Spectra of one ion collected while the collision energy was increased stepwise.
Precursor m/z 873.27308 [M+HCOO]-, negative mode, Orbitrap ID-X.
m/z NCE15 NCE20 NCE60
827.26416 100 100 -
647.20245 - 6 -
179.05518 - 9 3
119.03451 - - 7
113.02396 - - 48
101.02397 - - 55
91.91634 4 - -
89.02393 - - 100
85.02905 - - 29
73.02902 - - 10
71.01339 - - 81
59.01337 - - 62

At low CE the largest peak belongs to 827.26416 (C30H51O26-); by high CE, 89.02393 (C3H5O3-) is largest.
1. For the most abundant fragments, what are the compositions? 827.26416 C30H51O26-, 113.02396 C5H5O3-, 101.02397 C4H5O3-, 89.02393 C3H5O3-, 85.02905 C4H5O2-, 73.02902 C3H5O2-, 71.01339 C3H3O2-, 59.01337 C2H3O2-
2. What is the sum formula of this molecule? C30H52O26
3. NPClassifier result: Carbohydrates > Saccharides
4. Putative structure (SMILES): C(OC1(COC2(CO)OC(CO)C(O)C2O)OC(CO)C(O)C1O)C1(OCC2(OC3OC(CO)C(O)C(O)C3O)OC(CO)C(O)C2O)OC(CO)C(O)C1O
5. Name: 1F-Fructofuranosylnystose
6. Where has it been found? Saussurea costus, Allium cepa
